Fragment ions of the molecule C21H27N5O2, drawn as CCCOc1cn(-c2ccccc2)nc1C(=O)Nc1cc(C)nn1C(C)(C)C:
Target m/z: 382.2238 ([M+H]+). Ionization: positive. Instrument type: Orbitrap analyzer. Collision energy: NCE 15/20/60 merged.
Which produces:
382.223  4 <C21H28N5O2+> | 326.161  100 <C17H20N5O2+> | 308.151  4 <C17H18N5O+>
229.097  51 <C13H13N2O2+> | 211.087  11 <C13H11N2O+> | 205.061  15
201.102  5 <C12H13N2O+> | 187.050  29 <C10H7N2O2+> | 159.055  5 <C9H7N2O+>
156.080  4 | 104.049  25 <C7H6N+> | 80.049  4
